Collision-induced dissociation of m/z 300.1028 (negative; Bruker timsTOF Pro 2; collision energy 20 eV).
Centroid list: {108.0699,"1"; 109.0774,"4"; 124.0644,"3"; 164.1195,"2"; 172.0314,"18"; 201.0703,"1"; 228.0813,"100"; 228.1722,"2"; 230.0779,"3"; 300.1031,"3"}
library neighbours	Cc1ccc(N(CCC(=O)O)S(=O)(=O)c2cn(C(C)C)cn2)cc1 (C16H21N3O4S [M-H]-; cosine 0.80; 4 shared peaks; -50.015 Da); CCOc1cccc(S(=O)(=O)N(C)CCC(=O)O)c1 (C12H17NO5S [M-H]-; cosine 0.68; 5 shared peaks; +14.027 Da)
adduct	[M-H]-
formula	C12H19N3O4S
precursor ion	C12H18N3O4S-
smiles	CC(C)c1ncc(S(=O)(=O)N(CCC(=O)O)C2CC2)[nH]1
